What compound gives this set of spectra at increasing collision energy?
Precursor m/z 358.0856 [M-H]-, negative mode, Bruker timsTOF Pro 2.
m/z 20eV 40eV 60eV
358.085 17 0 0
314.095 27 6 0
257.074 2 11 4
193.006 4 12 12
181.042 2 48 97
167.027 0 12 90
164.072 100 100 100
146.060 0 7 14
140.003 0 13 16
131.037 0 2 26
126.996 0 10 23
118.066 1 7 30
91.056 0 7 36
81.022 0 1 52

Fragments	314.095 C18H17ClNO2-, 193.006 C10H6ClO2-, 181.042 C10H10ClO-, 167.027 C9H8ClO-, 164.072 C9H10NO2-, 146.060 C9H8NO-, 140.003 C7H5ClO-, 131.037 C8H5NO-
Formula	C19H18ClNO4
Smiles	O=C(O)CN(Cc1ccccc1)C(=O)C1COc2ccc(Cl)cc2C1
